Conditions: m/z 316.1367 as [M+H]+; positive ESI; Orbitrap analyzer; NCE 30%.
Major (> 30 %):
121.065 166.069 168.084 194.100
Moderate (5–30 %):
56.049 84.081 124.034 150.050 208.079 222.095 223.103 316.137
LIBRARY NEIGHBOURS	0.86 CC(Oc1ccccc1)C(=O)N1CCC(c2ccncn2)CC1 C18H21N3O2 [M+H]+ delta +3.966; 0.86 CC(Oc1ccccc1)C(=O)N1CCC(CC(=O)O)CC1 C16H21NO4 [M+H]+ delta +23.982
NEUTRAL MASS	315.1293
FORMULA	C18H21NO2S
FRAGMENTS	223.103 C12H17NOS+; 194.100 C11H16NS+; 168.084 C9H14NS+; 166.069 C9H12NS+; 121.065 C8H9O+
SMILES	CC(Oc1ccccc1)C(=O)N1CCC(c2ccsc2)CC1
